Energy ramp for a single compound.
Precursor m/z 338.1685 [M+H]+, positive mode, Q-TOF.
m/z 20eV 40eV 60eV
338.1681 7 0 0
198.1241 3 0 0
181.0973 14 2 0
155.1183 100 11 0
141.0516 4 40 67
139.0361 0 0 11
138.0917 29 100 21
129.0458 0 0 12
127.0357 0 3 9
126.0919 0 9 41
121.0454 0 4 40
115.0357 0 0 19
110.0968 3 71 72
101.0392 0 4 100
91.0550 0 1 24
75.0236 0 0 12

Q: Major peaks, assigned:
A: 181.0973 C9H13N2O2+; 155.1183 C8H15N2O+; 141.0516 C8H7F2+; 139.0361 C8H5F2+; 138.0917 C8H12NO+; 126.0919 C7H12NO+; 115.0357 C6H5F2+; 110.0968 C7H12N+
Q: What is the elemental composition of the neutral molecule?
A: C17H21F2N3O2
Q: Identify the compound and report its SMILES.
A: CC(NC(=O)NCc1nc(C(C)(C)C)co1)c1cccc(F)c1F
Q: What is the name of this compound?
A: 3-[(4-tert-butyl-1,3-oxazol-2-yl)methyl]-1-[1-(2,3-difluorophenyl)ethyl]urea
